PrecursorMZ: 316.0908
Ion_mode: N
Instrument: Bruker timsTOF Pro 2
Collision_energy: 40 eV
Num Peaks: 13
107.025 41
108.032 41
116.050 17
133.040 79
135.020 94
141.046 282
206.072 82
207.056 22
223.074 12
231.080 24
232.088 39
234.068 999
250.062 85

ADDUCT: [M-H]-
FORMULA: C16H13F2N3O2
SMILES: O=C(Nc1cccnc1OCC(F)F)c1cccc2cc[nH]c12
